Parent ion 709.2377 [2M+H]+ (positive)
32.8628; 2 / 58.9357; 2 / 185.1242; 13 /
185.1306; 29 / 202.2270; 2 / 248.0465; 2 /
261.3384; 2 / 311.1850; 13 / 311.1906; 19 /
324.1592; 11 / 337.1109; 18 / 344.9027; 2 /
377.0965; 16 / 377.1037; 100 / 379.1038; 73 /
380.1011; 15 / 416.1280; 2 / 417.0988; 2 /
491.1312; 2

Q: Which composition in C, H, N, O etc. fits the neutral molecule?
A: C17H20ClFN2O3
Q: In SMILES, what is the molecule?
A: CNC(=O)C12CCOCC1CN(C(=O)Cc1ccc(F)cc1Cl)C2
Q: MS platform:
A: Bruker timsTOF Pro 2
Q: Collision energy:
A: 60 eV
Q: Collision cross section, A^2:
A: 249.0
